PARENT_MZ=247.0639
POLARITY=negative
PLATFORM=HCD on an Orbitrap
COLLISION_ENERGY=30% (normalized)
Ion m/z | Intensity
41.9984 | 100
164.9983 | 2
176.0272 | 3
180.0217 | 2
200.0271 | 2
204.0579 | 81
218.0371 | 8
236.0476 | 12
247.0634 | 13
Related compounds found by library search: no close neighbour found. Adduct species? [M-H]-. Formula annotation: C13H13ClN2O. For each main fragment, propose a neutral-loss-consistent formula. 218.0371 C12H9ClNO-, 204.0579 C12H11ClN-, 41.9984 CNO-. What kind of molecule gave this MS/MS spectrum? Carbazoles. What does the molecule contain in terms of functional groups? amide; benzene ring; indole; aryl chloride. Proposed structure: NC(=O)C1CCCc2c1[nH]c1ccc(Cl)cc21.
